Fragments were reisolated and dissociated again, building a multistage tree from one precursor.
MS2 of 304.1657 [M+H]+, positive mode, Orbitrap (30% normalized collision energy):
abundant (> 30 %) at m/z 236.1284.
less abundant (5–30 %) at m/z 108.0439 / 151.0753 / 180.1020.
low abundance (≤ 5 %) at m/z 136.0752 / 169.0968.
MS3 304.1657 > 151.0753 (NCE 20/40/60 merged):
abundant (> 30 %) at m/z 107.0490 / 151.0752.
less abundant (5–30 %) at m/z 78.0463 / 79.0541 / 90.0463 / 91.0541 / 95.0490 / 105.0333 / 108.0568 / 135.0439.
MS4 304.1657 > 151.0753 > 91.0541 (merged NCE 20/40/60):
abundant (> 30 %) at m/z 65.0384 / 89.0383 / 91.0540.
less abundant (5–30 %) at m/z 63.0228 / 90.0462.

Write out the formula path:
C16H22N3O3+ -(C7H11N3O)-> C9H11O2+ -(C2H4O2)-> C7H7+
Based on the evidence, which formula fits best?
C16H21N3O3
Proposed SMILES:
COc1ccc(CC(=O)NCCCn2ccnc2)cc1OC
So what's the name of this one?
2-(3,4-dimethoxyphenyl)-N-[3-(1H-imidazol-1-yl)propyl]acetamide
